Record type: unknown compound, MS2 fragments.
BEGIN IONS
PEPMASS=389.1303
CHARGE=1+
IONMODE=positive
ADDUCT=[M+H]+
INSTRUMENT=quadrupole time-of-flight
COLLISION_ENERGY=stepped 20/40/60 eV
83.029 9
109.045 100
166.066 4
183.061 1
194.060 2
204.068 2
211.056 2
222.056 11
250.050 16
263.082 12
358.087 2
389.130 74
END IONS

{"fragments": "263.082 C16H11N2O2+; 250.050 C15H8NO3+; 109.045 C7H6F+", "formula": "C23H17FN2O3", "groups": "amide; imide; benzene ring; aryl fluoride", "smiles": "CN(Cc1cccc(F)c1)C(=O)c1cccc(N2C(=O)c3ccccc3C2=O)c1"}
